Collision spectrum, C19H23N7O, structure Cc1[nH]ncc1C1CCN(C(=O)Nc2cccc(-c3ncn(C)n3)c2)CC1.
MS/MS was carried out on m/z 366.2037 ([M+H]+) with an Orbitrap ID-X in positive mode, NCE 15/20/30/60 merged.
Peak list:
HIGH (above 30% of base peak): 84.0807 [C5H10N+] / 95.0603 [C5H7N2+] / 166.1339 [C9H16N3+] / 192.1132 [C10H14N3O+] / 201.0772 [C10H9N4O+] / 366.2034 [C19H24N7O+]. MID (5-30%): 55.0542 [C4H7+] / 56.0494 [C3H6N+] / 57.0447 [C2H5N2+] / 83.0603 [C4H7N2+] / 145.0397 [C8H5N2O+] / 149.1073 [C9H13N2+] / 164.0819 [C8H10N3O+]. LOW (below 5%): 42.0338 [C2H4N+] / 67.0541 [C5H7+] / 94.0650 [C6H8N+] / 107.0603 [C6H7N2+] / 121.0760 [C7H9N2+] / 135.0915 [C8H11N2+] / 173.0823 [C9H9N4+].
